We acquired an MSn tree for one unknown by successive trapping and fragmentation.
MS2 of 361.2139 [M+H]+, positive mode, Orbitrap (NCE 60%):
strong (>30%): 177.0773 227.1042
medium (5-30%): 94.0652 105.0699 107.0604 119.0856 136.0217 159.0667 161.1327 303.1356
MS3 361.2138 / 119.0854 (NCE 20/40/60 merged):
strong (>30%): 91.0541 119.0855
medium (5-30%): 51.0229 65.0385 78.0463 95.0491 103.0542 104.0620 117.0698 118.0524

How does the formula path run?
C21H25N6+, minus C12H14N6 gives C9H11+
{"formula": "C21H24N6", "name": "2-{1-[4-(2-methylpropyl)phenyl]ethyl}-7-(1-methyl-1H-pyrazol-5-yl)[1,2,4]triazolo[1,5-a]pyrimidine", "smiles": "c1cnc2nc(C(C)c3ccc(CC(C)C)cc3)nn2c1-c1ccnn1C"}
